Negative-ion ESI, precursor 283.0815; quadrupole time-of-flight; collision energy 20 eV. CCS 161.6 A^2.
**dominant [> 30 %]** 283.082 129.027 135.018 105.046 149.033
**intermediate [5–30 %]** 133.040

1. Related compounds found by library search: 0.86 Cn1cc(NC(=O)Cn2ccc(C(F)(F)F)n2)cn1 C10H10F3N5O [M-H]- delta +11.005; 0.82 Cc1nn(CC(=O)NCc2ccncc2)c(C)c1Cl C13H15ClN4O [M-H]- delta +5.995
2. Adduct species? [M-H]-
3. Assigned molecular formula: C12H11F3N4O
4. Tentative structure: O=C(Cn1ccc(C(F)(F)F)n1)NCc1cccnc1
